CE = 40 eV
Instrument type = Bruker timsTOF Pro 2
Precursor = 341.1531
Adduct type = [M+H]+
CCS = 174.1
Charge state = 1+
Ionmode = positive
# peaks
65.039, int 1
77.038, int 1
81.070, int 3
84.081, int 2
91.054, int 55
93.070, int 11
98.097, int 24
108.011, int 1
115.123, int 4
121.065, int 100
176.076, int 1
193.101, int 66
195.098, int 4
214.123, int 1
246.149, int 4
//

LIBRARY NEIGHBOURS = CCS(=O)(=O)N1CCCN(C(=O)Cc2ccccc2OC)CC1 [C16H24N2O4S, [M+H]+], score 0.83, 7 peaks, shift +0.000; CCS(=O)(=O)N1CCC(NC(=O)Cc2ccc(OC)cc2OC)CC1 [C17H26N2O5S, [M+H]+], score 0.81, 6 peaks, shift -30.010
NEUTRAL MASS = 340.1457
CANDIDATE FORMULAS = C16H24N2O4S (+0.4 ppm), C15H22FN4O2P (-1.8 ppm), C16H22ClFN4O (-2.3 ppm); 57 CHNOPSFCl formulas within 10 ppm
FORMULA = C16H24N2O4S
FRAGMENTS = 246.149 C15H20NO2+; 121.065 C8H9O+; 115.123 C6H15N2+; 98.097 C6H12N+; 93.070 C7H9+; 91.054 C7H7+; 81.070 C6H9+
SMILES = COc1ccccc1CC(=O)N1CCCCC1CNS(C)(=O)=O
